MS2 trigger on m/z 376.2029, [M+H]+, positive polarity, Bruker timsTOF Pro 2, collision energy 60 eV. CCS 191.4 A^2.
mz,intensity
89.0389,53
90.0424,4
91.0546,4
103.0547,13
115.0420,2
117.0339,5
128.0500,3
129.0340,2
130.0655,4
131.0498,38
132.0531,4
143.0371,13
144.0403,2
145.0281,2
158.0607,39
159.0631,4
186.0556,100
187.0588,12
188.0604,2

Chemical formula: C23H25N3O2. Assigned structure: Cn1cc(C(=O)N2CCCN(Cc3ccccc3)CC2)c2ccccc2c1=O. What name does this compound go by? 4-(4-benzyl-1,4-diazepane-1-carbonyl)-2-methyl-1,2-dihydroisoquinolin-1-one.
